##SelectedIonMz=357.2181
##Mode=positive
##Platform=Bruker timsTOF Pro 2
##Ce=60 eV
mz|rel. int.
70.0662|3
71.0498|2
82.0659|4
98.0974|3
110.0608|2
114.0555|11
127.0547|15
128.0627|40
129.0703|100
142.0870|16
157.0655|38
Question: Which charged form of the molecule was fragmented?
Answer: [M+H]+
Question: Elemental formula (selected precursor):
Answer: C21H29N2O3+
Question: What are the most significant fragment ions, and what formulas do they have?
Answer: 157.0655 C11H9O+, 129.0703 C10H9+, 128.0627 C10H8+
Question: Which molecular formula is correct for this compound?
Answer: C21H28N2O3
Question: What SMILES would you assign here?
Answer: COC1CCN(C(=O)NCc2c(OC(C)C)ccc3ccccc23)CC1
